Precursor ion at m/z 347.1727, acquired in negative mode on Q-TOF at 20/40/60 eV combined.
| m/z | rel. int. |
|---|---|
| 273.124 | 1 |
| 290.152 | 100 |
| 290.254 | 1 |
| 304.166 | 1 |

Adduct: [M-H]-
Formula: C17H24N4O4
Rdbe: 8
Smiles: CNC(=O)NC(=O)CNc1cccc(C(=O)N2CCCC(CO)C2)c1
Name: 1-[2-({3-[3-(hydroxymethyl)piperidine-1-carbonyl]phenyl}amino)acetyl]-3-methylurea
